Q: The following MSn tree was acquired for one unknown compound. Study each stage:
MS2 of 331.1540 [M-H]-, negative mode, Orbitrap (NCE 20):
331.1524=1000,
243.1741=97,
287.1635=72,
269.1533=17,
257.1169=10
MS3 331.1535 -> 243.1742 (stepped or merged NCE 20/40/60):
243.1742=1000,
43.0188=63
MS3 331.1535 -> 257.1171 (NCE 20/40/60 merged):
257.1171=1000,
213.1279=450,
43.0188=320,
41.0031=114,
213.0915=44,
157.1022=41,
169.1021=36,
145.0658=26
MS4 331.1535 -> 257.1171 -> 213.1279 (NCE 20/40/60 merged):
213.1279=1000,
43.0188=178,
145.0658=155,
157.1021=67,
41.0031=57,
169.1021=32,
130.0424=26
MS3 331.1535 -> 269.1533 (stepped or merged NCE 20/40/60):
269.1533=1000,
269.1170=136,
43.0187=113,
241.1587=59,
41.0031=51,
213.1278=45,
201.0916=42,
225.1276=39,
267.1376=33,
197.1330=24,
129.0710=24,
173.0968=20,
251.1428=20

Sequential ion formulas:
C19H23O5- -(C2O4)-> C17H23O-
C19H23O5- -(C3H6O2)-> C16H17O3- -(CO2)-> C15H17O-
C19H23O5- -(CH2O3)-> C18H21O2-
formula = C19H24O5
class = Lipids and lipid-like molecules > Prenol lipids > Diterpenoids
smiles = C=C1CC23CC1CCC2C12CCC(O)C(C)(C(=O)O1)C2C3C(=O)O
name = Gibberellin A4
reported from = Pisum sativum, Pinus sylvestris, Pinus attenuata, among others
